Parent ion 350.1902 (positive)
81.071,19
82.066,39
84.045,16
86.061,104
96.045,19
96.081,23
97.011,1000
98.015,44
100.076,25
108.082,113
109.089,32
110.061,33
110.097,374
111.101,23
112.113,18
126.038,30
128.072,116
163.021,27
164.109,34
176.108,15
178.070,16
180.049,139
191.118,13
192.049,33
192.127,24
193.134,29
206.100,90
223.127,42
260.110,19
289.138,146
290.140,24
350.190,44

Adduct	[M+H]+
Formula	C18H27N3O2S
Smiles	O=C(CC1CNCCO1)N(Cc1ccsc1)C1CC12CCNCC2
Instrument	Bruker timsTOF Pro 2
Collision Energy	40 eV
Ccs	184.2
